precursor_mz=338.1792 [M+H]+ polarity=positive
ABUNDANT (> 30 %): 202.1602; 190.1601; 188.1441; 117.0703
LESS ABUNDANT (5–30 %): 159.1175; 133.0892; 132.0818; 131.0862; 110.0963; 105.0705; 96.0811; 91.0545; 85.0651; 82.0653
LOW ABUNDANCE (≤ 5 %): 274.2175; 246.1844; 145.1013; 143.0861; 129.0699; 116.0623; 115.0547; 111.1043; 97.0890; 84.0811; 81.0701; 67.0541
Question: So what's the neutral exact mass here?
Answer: 337.1712
Question: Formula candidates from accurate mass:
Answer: C8H23ClF3N9 (+0.7 ppm), C18H27NO3S (+2.3 ppm), C14H27NO8 (-5.2 ppm); 29 CHNOPSFCl formulas within 10 ppm
Question: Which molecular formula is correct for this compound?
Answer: C18H27NO3S
Question: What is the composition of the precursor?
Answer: C18H28NO3S+
Question: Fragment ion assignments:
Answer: 190.1601 C13H20N+; 188.1441 C13H18N+; 159.1175 C12H15+; 133.0892 C9H11N+; 117.0703 C9H9+; 105.0705 C8H9+; 91.0545 C7H7+; 82.0653 C5H8N+
Question: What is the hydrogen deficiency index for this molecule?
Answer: 6
Question: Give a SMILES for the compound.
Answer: CCC1CN(S(=O)(=O)C2CCOCC2)CCC1c1ccccc1
Question: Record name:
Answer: 3-ethyl-1-(oxane-4-sulfonyl)-4-phenylpiperidine
Question: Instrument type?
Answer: Bruker timsTOF Pro 2
Question: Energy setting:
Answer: 40 eV
Question: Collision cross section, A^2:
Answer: 172.5
